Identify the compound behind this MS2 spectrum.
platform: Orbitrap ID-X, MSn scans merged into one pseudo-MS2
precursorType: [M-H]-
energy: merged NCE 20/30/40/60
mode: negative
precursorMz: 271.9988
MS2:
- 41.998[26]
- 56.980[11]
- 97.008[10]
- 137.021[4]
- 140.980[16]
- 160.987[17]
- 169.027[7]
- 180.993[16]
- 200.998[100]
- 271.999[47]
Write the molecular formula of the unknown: C11H6F3NO2S
Identify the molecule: TCS-PIM-1-4a
Translate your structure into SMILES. O=C1NC(=O)C(=Cc2cccc(C(F)(F)F)c2)S1
